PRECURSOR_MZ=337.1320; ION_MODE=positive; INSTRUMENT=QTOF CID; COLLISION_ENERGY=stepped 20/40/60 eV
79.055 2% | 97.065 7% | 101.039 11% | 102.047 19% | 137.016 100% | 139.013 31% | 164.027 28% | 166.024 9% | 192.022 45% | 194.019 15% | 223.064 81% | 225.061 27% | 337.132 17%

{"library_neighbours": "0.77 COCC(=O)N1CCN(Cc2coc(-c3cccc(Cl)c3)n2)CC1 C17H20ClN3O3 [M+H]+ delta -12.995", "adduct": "[M+H]+", "neutral_mass": "336.1241", "formula": "C17H21ClN2O3", "rdbe": "8", "smiles": "CN(Cc1coc(-c2cccc(Cl)c2)n1)C1(CO)CCOCC1", "name": "[4-({[2-(3-chlorophenyl)-1,3-oxazol-4-yl]methyl}(methyl)amino)oxan-4-yl]methanol"}
